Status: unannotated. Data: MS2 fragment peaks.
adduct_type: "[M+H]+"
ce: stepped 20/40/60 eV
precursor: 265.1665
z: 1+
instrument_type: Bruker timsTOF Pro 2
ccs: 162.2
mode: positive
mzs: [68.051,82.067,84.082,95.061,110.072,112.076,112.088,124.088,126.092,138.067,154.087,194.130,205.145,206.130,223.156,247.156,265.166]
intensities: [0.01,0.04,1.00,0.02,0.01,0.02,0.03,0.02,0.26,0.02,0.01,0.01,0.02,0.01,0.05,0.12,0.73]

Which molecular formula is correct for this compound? C13H20N4O2. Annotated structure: CC(=O)N1CCC(C)(C(=O)Nc2cn(C)nc2C)C1. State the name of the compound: 1-acetyl-N-(1,3-dimethyl-1H-pyrazol-4-yl)-3-methylpyrrolidine-3-carboxamide.
